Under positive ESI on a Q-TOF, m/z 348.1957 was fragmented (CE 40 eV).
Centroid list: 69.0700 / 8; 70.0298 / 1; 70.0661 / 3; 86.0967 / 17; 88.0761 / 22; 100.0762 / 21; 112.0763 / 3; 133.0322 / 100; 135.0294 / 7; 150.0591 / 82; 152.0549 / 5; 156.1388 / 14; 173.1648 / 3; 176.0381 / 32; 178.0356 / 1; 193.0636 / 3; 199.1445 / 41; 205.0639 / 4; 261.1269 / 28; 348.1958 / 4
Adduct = [M+H]+
Formula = C15H29N3O4S
Precursor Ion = C15H30N3O4S+
Fragments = 261.1269 C11H21N2O3S+; 199.1445 C10H19N2O2+; 176.0381 C6H10NO3S+; 150.0591 C5H12NO2S+; 133.0322 C5H9O2S+
Rdbe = 3
Groups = sulfone, tertiary amine, urea, morpholine
Smiles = CC(C)C(CNC(=O)NCC1CCS(=O)(=O)C1)N1CCOCC1
